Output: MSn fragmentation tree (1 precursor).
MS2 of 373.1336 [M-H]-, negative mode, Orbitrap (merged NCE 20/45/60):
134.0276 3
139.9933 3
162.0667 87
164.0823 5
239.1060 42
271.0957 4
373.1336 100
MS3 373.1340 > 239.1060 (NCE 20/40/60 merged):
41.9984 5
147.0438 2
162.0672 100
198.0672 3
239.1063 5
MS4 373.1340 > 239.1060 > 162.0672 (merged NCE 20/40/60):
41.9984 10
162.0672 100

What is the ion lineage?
C18H21N4O3S- -(C4H8NO2S)-> C14H13N3O- -(C6H5)-> C8H8N3O-
formula: C18H22N4O3S
smiles: Cc1c(NC(=O)c2ccc(S(=O)(=O)N3CCCC3)cc2)n[nH]c1C1CC1
